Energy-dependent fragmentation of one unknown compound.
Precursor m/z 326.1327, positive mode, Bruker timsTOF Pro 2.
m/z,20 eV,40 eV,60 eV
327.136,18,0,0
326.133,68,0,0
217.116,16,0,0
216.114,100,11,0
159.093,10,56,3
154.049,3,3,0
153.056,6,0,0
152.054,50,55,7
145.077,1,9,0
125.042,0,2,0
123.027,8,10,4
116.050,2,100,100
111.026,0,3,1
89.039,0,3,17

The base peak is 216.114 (C12H14N3O+) when the collision energy is low and 116.050 (C8H6N+) when it is high.
- Precursor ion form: [M+H]+
- Neutral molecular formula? C18H19N3OS
- What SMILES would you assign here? CN(Cc1cccc(C#N)c1)C(=O)CN1CCc2sccc2C1
